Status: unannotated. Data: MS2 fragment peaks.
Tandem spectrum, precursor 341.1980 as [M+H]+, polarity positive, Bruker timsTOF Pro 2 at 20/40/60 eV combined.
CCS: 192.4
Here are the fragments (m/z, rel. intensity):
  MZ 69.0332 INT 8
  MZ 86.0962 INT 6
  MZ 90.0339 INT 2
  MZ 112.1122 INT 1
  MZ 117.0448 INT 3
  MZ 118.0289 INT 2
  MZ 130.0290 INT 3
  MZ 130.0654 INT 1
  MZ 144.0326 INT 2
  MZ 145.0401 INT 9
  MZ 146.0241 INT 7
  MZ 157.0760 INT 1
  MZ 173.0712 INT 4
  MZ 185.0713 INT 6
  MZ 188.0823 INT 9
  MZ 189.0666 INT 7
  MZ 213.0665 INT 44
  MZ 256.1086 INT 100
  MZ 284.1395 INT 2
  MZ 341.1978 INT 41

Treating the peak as [M+H]+ leaves a neutral of 341.1980 - 1.0073 = 340.1907 Da.
37 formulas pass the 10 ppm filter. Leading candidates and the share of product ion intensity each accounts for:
C12H24N10S +0.3 ppm, 76%
C11H26ClFN8O +1.5 ppm, 83%
C10H26FN8O2P +2.0 ppm, 85%
C19H24N4O2 +2.3 ppm, 99%
C9H22F2N10O2 +3.5 ppm, 61%
Chosen: C19H24N4O2. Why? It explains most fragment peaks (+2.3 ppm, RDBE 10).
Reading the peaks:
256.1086 C14H14N3O2+, loss of C5H11N
213.0665 C12H9N2O2+, loss of C7H16N2
188.0823 C10H10N3O+, loss of C9H15NO
185.0713 C11H9N2O+, loss of C8H16N2O
173.0712 C10H9N2O+, loss of C9H16N2O
145.0401 C8H5N2O+, loss of C11H20N2O
117.0448 C7H5N2+, loss of C12H20N2O2
86.0962 C5H12N+, loss of C14H13N3O2
Matched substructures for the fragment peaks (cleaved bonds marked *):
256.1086 *CCNC(=O)c1cccc(-c2noc(C3CC3)n2)c1
213.0665 *C(=O)c1cccc(-c2noc(C3CC3)n2)c1
185.0713 *c1cccc(-c2noc(C3CC3)n2)c1
145.0401 *c1cccc(-c2noc(*)n2)c1
Final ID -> CCN(CCNC(=O)c1cccc(-c2noc(C3CC3)n2)c1)C1CC1 | C19H24N4O2
